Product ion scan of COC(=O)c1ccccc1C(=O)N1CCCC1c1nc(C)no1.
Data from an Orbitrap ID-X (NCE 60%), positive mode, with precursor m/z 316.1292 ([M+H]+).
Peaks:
79.054 : 4 <C6H7+> / 95.049 : 10 <C6H7O+> / 105.044 : 4 <C6H5N2+> / 133.028 : 24 <C8H5O2+> / 135.044 : 23 <C8H7O2+> / 160.039 : 4 <C9H6NO2+> / 163.039 : 100 <C9H7O3+>
